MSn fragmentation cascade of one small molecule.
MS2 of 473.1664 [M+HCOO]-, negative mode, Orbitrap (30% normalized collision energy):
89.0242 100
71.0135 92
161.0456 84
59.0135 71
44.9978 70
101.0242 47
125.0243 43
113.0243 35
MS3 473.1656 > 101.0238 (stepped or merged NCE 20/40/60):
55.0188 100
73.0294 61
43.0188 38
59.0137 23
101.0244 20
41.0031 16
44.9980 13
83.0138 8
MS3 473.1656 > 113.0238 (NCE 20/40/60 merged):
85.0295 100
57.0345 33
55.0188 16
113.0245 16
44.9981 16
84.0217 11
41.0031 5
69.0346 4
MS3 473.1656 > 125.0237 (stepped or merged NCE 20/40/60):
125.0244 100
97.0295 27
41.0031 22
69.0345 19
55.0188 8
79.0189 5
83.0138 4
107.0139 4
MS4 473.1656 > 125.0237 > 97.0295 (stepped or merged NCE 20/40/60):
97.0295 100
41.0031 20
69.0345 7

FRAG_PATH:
C21H29O12- -(C17H24O9)-> C4H5O3-
C21H29O12- -(C16H24O9)-> C5H5O3-
C21H29O12- -(C15H24O9)-> C6H5O3- -(CO)-> C5H5O2-
1. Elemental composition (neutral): C20H28O10
2. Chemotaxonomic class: Fatty Acyls / Fatty acyl glycosides
3. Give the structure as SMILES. OCC1OC(OCC2OC(OCC=Cc3ccccc3)C(O)C(O)C2O)C(O)C1O
4. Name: Rosarin
5. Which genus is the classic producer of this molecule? Rhodiola
